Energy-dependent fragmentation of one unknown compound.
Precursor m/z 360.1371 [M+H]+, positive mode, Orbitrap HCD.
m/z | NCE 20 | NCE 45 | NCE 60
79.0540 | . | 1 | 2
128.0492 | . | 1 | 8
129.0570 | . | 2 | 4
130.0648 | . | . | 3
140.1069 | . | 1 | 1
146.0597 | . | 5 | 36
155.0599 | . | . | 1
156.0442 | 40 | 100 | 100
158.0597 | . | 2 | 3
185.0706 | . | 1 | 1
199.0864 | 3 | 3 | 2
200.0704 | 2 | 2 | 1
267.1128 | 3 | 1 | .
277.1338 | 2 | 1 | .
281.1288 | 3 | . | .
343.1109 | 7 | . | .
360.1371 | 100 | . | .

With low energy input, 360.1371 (C18H22N3O3S+) is the prominent product ion; with high energy input, 156.0442 (C10H6NO+) is.
Proposed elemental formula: C18H21N3O3S. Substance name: 9-imino-4-(isoquinoline-7-carbonyl)-1-oxa-9lambda6-thia-4-azaspiro[5.5]undecan-9-one. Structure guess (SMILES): N=S1(=O)CCC2(CC1)CN(C(=O)c1ccc3ccncc3c1)CCO2.
